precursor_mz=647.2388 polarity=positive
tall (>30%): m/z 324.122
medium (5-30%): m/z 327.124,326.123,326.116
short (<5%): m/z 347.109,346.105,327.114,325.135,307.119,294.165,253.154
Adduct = [2M+H]+
Neutral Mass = 323.1149
Formula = C14H18ClN5O2
Instrument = Bruker timsTOF Pro 2
Collision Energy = 20 eV
Ccs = 256.8
